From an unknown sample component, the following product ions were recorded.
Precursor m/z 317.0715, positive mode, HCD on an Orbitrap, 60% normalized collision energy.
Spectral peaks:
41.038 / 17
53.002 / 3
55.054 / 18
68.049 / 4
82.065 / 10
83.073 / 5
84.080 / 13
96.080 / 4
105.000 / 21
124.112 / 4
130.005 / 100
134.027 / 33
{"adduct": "[M+H]+", "formula": "C13H17ClN2O3S", "smiles": "Clc1cnccc1OC1CCN(S(=O)(=O)C2CC2)CC1"}
